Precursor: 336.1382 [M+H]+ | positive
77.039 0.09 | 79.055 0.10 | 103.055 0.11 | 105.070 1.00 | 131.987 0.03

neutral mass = 335.1304
formula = C16H21N3O3S
precursor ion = C16H22N3O3S+
fragments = 131.987 C2H2N3O2S+; 105.070 C8H9+; 103.055 C8H7+; 79.055 C6H7+; 77.039 C6H5+
diagnostic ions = 77.039 = phenyl
smiles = O=S(=O)(CC1CCCC1)c1nnc(O)n1CCc1ccccc1
instrument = Bruker timsTOF Pro 2
collision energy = 40 eV
ccs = 176.7
